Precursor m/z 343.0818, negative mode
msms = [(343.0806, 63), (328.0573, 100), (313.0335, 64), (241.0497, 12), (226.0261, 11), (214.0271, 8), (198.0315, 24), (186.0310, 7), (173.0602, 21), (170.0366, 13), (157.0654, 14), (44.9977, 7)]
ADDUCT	[M-H]-
FORMULA	C18H16O7
NEUTRAL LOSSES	CH3 (a methyl radical) to 328.0573
CLASS	O-methylated flavonoids
SMILES	COc1ccc(-c2cc(=O)c3c(O)c(OC)c(O)c(OC)c3o2)cc1
NAME	Nevadensin
INSTRUMENT	Orbitrap ID-X
COLLISION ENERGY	merged NCE 20/30/60
